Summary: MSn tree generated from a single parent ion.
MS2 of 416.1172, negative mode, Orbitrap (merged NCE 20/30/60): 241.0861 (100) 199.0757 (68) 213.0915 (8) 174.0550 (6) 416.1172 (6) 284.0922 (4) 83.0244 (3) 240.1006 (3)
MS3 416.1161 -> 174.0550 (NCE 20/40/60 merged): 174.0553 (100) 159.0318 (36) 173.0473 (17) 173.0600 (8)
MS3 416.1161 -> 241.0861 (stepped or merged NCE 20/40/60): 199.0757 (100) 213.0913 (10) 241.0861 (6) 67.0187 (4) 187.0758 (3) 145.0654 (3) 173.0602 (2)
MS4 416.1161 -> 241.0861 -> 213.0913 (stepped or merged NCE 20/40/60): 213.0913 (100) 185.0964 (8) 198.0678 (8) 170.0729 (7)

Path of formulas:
C21H22NO6S- -(C6H9NO3S)-> C15H13O3- -(CO)-> C14H13O2-
{"adduct": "[M-H]-", "formula": "C21H23NO6S", "smiles": "Cc1coc2c1c(C)cc1oc(=O)c(CC(=O)NC3(C)CCS(=O)(=O)C3)c(C)c12", "name": "N-(3-methyl-1,1-dioxidotetrahydro-3-thienyl)-2-(3,4,9-trimethyl-7-oxo-7H-furo[2,3-f]chromen-8-yl)acetamide"}
